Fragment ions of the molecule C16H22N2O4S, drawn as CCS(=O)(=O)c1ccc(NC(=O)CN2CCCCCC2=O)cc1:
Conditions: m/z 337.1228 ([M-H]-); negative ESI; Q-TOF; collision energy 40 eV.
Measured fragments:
strong (>30%): 155.005 [C6H5NO2S-] 184.044 [C8H10NO2S-] 244.123 [C14H16N2O2-]
medium (5-30%): 107.038 [C6H5NO-] 118.030 [C7H4NO-] 181.992 [C7H4NO3S-] 337.123 [C16H21N2O4S-]
weak (<5%): 91.042 [C6H5N-] 134.025
CCS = 186.7
